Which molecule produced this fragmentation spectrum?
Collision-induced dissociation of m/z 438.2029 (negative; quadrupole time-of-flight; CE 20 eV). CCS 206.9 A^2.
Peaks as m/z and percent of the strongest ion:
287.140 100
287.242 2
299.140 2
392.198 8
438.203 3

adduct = [M+HCOO]-
neutral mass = 393.2052
precursor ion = C24H28N3O5-
fragments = 392.198 C23H26N3O3-, 287.140 C16H19N2O3-
neutral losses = CH2O2 (formic acid from the adduct) to 392.198
formula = C23H27N3O3
rdbe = 12
groups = amide; lactam; benzene ring
smiles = CCC(C)NC(=O)c1cccc(CNC(=O)C2CC(=O)N(c3ccccc3)C2)c1
